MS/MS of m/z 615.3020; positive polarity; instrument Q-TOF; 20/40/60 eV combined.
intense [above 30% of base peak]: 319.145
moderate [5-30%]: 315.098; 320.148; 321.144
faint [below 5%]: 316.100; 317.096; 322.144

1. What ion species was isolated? [2M+Na]+
2. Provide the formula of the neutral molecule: C15H24N2O2S
